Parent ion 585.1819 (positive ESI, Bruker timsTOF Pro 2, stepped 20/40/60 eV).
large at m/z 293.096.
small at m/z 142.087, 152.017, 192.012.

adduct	[2M+H]+
neutral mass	292.0882
formula	C14H16N2O3S
precursor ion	C28H33N4O6S2+
fragments	152.017 C7H6NOS+
smiles	O=C(Cn1ccc(=O)c2sccc21)NCC1CCCO1
